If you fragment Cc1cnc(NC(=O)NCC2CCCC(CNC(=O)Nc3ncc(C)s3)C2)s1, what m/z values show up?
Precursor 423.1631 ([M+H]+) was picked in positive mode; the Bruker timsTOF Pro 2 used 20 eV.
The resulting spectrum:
```
126.1286[54] (C8H16N+)
141.0127[90] (C5H5N2OS+)
143.1550[999] (C8H19N2+)
283.1588[533] (C13H23N4OS+)
285.1530[31]
309.1372[32] (C14H21N4O2S+)
```
CCS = 203.7
